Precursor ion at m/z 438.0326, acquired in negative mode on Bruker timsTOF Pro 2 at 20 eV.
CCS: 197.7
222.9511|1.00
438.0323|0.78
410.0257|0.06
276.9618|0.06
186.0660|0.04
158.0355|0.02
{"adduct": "[M-H]-", "neutral_mass": "439.0392", "formula": "C18H14BrN7O2", "smiles": "O=C(CCn1cnc2ccc(Br)cc2c1=O)Nc1cccc(-n2cnnn2)c1"}
